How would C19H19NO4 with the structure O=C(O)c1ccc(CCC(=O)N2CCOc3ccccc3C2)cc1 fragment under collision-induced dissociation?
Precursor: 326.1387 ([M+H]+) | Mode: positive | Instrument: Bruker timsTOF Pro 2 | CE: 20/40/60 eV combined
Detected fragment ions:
- abundant, over 30%: 150.0920 [C9H12NO+]; 220.0975 [C12H14NO3+]
- less abundant, 5 to 30%: 77.0397 [C6H5+]; 103.0551 [C8H7+]; 105.0709 [C8H9+]; 107.0501 [C7H7O+]; 131.0499 [C9H7O+]; 133.0658 [C9H9O+]; 135.0453 [C8H7O2+]; 149.0607 [C9H9O2+]; 158.0612 [C10H8NO+]; 326.1398 [C19H20NO4+]
- low abundance, up to 5%: 79.0554 [C6H7+]; 121.0656 [C8H9O+]; 308.1291 [C19H18NO3+]
CCS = 177.0
